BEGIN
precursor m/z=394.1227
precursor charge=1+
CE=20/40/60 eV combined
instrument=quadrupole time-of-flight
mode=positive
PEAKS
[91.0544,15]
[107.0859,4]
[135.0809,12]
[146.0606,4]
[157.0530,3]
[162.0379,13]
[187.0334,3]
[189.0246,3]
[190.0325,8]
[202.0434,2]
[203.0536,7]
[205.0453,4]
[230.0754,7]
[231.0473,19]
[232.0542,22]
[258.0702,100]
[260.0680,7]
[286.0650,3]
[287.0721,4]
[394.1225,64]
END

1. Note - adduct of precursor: [M+H]+
2. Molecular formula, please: C21H19N3O3S
3. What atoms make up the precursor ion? C21H20N3O3S+
4. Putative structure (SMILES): Cc1cccc(OC(C)C(=O)Nc2nc(-c3ccc4c(c3)CC(=O)N4)cs2)c1
5. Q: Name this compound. 2-(3-methylphenoxy)-N-[4-(2-oxo-2,3-dihydro-1H-indol-5-yl)-1,3-thiazol-2-yl]propanamide
